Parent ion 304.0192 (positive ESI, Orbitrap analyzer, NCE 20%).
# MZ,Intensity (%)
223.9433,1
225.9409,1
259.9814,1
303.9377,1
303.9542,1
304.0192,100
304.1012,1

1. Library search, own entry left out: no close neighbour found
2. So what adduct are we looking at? [M+H]+
3. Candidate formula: C12H10BrN5
4. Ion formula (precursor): C12H11BrN5+
5. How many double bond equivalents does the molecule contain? 10
6. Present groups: benzene ring; pyrazole; pyrimidine; aryl bromide
7. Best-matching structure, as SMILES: CNc1ncnc2c1cnn2-c1cccc(Br)c1
